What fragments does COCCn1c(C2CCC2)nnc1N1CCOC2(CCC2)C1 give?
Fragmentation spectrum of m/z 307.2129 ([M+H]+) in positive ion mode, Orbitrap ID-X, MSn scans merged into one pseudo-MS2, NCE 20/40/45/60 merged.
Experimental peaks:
intense (> 30 %) at m/z 59.0491,137.0821,195.1239,221.1397,251.1502,279.1817.
moderate (5–30 %) at m/z 54.0338,68.0243,69.0447,111.0664,193.1083,307.2130.
